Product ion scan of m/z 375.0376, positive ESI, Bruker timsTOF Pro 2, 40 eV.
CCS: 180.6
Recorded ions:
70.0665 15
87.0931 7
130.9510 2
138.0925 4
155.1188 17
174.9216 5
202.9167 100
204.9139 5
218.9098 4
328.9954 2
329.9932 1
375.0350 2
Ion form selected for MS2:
[M+H]+
To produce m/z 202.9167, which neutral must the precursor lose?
C8H16N2O2
Diagnostic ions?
70.0665 = pyrrolinium (proline/pyrrolidine immonium)
Formula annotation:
C14H19BrN2O3S
Total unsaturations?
6
Identify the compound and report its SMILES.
CC(CS(=O)(=O)c1ccc(Br)cc1)C(=O)N1CCC(N)C1
What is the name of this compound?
1-[(3R)-3-aminopyrrolidin-1-yl]-3-(4-bromobenzenesulfonyl)-2-methylpropan-1-one
